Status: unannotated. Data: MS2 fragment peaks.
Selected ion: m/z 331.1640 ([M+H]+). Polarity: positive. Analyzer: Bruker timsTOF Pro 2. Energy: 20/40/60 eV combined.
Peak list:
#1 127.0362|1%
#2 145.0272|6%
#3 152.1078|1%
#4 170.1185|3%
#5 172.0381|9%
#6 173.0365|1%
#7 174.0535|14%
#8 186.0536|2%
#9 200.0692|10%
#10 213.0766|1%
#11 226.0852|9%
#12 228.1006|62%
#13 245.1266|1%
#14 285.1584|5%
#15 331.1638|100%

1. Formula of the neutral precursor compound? C16H21F3N2O2
2. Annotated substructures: amide, alcohol, aniline nitrogen, benzene ring, piperidine, trifluoromethyl
3. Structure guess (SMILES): CC(C)(O)C(=O)NC1CCN(c2cccc(C(F)(F)F)c2)CC1
